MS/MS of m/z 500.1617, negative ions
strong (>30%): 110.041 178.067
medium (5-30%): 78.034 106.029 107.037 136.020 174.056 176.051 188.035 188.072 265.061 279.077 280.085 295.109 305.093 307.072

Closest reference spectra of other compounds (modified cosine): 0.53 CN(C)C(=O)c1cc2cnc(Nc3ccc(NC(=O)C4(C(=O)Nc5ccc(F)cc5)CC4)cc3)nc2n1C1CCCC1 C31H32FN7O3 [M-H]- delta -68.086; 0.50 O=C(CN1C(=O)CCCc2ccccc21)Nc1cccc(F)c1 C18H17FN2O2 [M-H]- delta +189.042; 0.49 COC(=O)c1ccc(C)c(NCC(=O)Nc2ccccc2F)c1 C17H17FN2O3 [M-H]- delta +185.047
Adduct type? [M-H]-
Best-fit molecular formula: C28H24FN3O5
What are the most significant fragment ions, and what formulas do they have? 280.085 C16H12N2O3-, 178.067 C10H9FNO-, 110.041 C6H5FN-
Resolved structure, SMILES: c1(F)ccc(NC(=O)C2(C(=O)Nc3ccc(Oc4ccnc5cc(OC)c(OC)cc45)cc3)CC2)cc1
So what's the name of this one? Cabozantinib
MS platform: Orbitrap ID-X
Energy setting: NCE 60
